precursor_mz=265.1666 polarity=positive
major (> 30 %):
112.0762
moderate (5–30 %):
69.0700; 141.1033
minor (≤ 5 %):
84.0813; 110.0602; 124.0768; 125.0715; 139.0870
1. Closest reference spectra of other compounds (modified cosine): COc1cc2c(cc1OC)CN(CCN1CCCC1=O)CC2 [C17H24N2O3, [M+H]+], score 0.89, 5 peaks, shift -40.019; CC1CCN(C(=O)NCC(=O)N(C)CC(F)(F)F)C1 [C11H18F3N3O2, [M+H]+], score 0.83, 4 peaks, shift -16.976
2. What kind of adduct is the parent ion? [M+H]+
3. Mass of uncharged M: 264.1586
4. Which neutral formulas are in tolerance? C10H21FN4O3 (-1.7 ppm), C13H20N4O2 (+2.6 ppm), C11H25N2O3P (-3.6 ppm), C12H25ClN2O2 (-4.3 ppm), C13H28OS2 (+4.4 ppm); 7 CHNOPSFCl formulas within 10 ppm
5. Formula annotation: C13H20N4O2
6. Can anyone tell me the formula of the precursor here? C13H21N4O2+
7. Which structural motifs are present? lactam, tertiary amine, pyrazole
8. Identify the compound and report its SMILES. Cn1nc(O)c2c1CN(CCC1CCNC1=O)CC2
9. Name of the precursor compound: 3-(2-{3-hydroxy-1-methyl-1H,4H,5H,6H,7H-pyrazolo[3,4-c]pyridin-6-yl}ethyl)pyrrolidin-2-one
10. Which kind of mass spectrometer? Bruker timsTOF Pro 2
11. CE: 40 eV
12. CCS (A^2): 161.1
